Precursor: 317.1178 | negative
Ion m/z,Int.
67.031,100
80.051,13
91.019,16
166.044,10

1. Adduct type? [M-H]-
2. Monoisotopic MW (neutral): 318.1247
3. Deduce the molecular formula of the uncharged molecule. C16H19ClN4O
4. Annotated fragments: 166.044 C9H9ClN-; 80.051 C5H6N-; 67.031 C3H3N2-
5. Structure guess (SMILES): Cc1ccc(Cl)cc1N1CCC(CNC(=O)c2cc[nH]n2)C1
6. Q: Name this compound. N-{[1-(5-chloro-2-methylphenyl)pyrrolidin-3-yl]methyl}-1H-pyrazole-3-carboxamide
7. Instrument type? Bruker timsTOF Pro 2
8. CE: 60 eV
9. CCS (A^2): 181.7
